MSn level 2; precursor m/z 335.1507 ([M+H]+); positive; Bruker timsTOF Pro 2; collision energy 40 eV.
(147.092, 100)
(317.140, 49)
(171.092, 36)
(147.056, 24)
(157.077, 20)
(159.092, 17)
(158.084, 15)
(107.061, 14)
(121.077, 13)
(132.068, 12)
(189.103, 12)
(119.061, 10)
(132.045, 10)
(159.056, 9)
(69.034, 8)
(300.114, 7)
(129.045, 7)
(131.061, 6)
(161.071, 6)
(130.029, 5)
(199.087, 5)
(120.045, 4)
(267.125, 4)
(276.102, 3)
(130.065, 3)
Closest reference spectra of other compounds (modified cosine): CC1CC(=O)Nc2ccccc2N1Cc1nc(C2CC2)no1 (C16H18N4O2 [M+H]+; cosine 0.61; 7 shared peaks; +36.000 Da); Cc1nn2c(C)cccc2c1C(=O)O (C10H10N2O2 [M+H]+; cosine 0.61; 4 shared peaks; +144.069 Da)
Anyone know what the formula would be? C19H18N4O2
Give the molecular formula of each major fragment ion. 317.140 C19H17N4O+; 171.092 C11H11N2+; 147.092 C9H11N2+
Which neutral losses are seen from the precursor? H2O (water) to 317.140
Does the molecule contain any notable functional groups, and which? lactam; aniline nitrogen; benzene ring; pyrimidine
Top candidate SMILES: C1(C)CC(=O)Nc2ccccc2N1Cc1nc2ccccc2c(=O)[nH]1
Name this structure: 4-methyl-5-[(4-oxo-3,4-dihydroquinazolin-2-yl)methyl]-2,3,4,5-tetrahydro-1H-1,5-benzodiazepin-2-one
